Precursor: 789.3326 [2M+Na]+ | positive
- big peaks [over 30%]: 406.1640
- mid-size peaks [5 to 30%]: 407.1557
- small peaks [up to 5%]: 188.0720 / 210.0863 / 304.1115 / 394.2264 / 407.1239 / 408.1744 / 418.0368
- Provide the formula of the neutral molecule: C22H25NO5
- Inferred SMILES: CCOc1ccc(C(=O)N2CCC(C(=O)O)(c3ccccc3)CC2)cc1OC
- Library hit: 1-(4-ethoxy-3-methoxybenzoyl)-4-phenylpiperidine-4-carboxylic acid
- Instrument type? Bruker timsTOF Pro 2
- Collision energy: stepped 20/40/60 eV
- CCS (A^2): 282.8
